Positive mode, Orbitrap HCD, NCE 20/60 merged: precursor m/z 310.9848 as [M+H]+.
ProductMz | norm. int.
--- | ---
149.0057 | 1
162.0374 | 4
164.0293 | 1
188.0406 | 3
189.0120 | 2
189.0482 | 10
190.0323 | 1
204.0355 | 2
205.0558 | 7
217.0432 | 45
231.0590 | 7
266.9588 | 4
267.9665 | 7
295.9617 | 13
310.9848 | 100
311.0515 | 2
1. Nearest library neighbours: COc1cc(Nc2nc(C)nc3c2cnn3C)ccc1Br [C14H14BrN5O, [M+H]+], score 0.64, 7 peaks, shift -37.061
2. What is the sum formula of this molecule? C12H11BrN2OS
3. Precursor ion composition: C12H12BrN2OS+
4. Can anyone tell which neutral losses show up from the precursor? CH3 (a methyl radical) to 295.9617
5. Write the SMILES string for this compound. COc1ccc(C2=CSC3=NCCN23)cc1Br
